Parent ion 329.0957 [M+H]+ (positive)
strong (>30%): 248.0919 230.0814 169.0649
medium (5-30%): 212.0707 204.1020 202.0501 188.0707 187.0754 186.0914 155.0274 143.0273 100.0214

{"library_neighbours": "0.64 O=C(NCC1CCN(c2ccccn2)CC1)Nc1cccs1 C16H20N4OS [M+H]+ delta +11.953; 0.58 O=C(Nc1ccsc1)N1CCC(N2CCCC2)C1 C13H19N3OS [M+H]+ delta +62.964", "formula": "C17H16N2O3S", "precursor_ion": "C17H17N2O3S+", "fragments": "230.0814 C13H12NO3+; 204.1020 C12H14NO2+; 202.0501 C11H8NO3+; 187.0754 C12H11O2+; 186.0914 C12H12NO+; 169.0649 C12H9O+; 143.0273 C5H7N2OS+; 100.0214 C4H6NS+", "groups": "lactone, urea, benzene ring, piperidine, thiophene", "smiles": "O=C1OC2(CCN(C(=O)Nc3cccs3)CC2)c2ccccc21", "instrument": "Orbitrap ID-X", "collision_energy": "30% (normalized)"}
